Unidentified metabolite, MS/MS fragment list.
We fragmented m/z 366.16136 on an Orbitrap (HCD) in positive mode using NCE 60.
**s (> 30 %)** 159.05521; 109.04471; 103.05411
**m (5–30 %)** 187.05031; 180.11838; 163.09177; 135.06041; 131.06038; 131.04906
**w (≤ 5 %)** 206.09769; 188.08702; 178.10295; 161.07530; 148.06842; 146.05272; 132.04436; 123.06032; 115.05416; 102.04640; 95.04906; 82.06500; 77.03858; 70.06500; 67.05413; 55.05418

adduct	[M+H]+
neutral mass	365.1540
precursor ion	C21H21FN3O2+
fragments	187.05031 C10H7N2O2+, 180.11838 C11H15FN+, 163.09177 C11H12F+, 159.05521 C9H7N2O+, 135.06041 C9H8F+, 131.06038 C8H7N2+, 109.04471 C7H6F+, 103.05411 C8H7+
diagnostic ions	109.04471 = fluorobenzyl; 70.06500 = pyrrolinium (proline/pyrrolidine immonium)
formula	C21H20FN3O2
rdbe	13
groups	amide; benzene ring; pyrrolidine; aryl fluoride
smiles	c1ccc2c(CC(=O)N3CCCC3Cc3ccc(F)cc3)n[nH]c(=O)c2c1
